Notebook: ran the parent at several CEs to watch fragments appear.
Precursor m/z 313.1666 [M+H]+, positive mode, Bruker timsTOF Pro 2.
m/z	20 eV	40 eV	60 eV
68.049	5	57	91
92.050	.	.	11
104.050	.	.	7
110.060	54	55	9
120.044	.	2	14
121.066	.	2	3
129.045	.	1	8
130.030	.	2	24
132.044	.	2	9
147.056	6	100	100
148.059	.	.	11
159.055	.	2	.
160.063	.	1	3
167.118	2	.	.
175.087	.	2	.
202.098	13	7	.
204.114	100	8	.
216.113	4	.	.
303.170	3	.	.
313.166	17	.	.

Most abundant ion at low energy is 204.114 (C11H14N3O+); at high energy it is 147.056 (C8H7N2O+).
fragments	204.114 C11H14N3O+; 202.098 C11H12N3O+; 147.056 C8H7N2O+; 130.030 C8H4NO+; 120.044 C7H6NO+; 110.060 C6H8NO+; 92.050 C6H6N+; 68.049 C4H6N+
formula	C17H20N4O2
smiles	c1cccc2c(=O)[nH]c(CN(CC)Cc3c(C)noc3C)nc12
